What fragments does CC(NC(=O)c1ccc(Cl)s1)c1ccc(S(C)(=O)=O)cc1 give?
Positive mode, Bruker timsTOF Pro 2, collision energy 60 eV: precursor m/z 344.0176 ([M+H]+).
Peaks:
s [>30%]: 144.951 [C5H2ClOS+],121.065,103.054 [C8H7+],93.070,91.054 [C7H7+],77.039 [C6H5+]
m [5-30%]: 118.972 [C4H4ClS+],116.956 [C4H2ClS+],84.003 [C4H4S+],78.047 [C6H6+],72.984
w [<5%]: 102.046 [C8H6+]
Collision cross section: 183.3
